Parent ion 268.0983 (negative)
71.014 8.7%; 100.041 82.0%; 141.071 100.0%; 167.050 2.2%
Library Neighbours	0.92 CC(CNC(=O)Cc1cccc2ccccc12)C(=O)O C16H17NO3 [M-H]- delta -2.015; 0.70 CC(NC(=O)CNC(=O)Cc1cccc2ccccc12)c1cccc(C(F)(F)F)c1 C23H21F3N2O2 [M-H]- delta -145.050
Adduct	[M-H]-
Neutral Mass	269.1052
Candidate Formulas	C9H15N7OS (-1.1 ppm), C16H15NO3 (+1.4 ppm), C11H24ClNS2 (+6.3 ppm); 21 CHNOPSFCl formulas within 10 ppm
Formula	C16H15NO3
Fragments	141.071 C11H9-, 100.041 C4H6NO2-, 71.014 C3H3O2-
Groups	carboxylic acid, amide, benzene ring
Smiles	O=C(O)C1CN(C(=O)Cc2cccc3ccccc23)C1
Name	1-[2-(naphthalen-1-yl)acetyl]azetidine-3-carboxylic acid
Instrument	Bruker timsTOF Pro 2
Collision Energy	40 eV
Ccs	171.1
